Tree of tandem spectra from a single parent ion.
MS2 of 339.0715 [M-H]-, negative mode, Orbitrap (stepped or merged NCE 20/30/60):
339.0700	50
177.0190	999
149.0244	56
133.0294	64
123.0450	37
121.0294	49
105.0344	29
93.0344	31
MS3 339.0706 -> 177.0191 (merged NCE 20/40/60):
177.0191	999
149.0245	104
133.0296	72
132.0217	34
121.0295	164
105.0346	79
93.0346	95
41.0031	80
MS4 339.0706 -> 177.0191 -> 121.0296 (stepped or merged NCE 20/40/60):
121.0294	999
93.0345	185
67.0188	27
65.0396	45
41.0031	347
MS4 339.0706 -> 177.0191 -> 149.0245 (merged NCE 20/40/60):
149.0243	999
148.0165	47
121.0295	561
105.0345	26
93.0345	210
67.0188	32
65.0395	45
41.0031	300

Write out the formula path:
C15H15O9- -(C6H10O5)-> C9H5O4- -(C2O2)-> C7H5O2-
C15H15O9- -(C6H10O5)-> C9H5O4- -(CO)-> C8H5O3-
formula	C15H16O9
smiles	O=c1ccc2ccc(O)c(OC3OC(CO)C(O)C(O)C3O)c2o1
name	Daphnetin-8-glucoside
